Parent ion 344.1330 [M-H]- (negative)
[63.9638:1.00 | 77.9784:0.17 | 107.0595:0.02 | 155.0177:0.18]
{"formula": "C19H23NO3S", "groups": "amide; sulfone; benzene ring", "smiles": "CCC(C(=O)NCCS(=O)(=O)Cc1ccccc1)c1ccccc1", "instrument": "Bruker timsTOF Pro 2", "collision_energy": "40 eV", "ccs": "182.0"}
